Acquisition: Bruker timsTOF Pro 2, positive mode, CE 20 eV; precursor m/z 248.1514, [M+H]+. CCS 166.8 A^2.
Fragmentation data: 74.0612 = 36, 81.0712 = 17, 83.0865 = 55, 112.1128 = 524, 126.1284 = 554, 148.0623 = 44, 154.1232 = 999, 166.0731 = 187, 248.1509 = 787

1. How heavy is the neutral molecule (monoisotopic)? 247.1433
2. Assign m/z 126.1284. C8H16N+
3. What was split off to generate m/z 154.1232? C3H2N4
4. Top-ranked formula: C12H17N5O
5. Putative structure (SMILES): N(C)(C(=O)Cn1cnc(C#N)n1)C1CCCCC1
